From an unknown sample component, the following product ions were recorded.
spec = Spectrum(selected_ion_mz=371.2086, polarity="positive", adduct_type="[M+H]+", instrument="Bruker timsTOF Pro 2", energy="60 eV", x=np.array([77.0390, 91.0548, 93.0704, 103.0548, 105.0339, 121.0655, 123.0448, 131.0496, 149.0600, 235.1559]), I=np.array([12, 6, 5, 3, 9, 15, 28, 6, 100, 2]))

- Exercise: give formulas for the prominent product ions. 149.0600 C9H9O2+, 123.0448 C7H7O2+, 121.0655 C8H9O+
- State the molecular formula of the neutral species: C20H26N4O3
- Canonical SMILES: CN(Cc1ccc2c(c1)OCCO2)c1cc(N2CCCC(CO)C2)ncn1
- Identify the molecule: [1-(6-{[(2,3-dihydro-1,4-benzodioxin-6-yl)methyl](methyl)amino}pyrimidin-4-yl)piperidin-3-yl]methanol
